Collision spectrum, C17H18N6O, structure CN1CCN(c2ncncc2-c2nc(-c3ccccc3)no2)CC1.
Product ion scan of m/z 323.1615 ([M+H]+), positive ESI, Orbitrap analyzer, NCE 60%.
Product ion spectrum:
# major (over 30%)
70.0648	148.0504	162.0662	166.0611
# moderate (5 to 30%)
42.0337	56.0492	58.0649	71.0726	82.0649	93.0445	107.0237	120.0554	122.0345	134.0712	146.0712	187.0981
# minor (up to 5%)
52.0180	86.0596	107.0600	205.1088
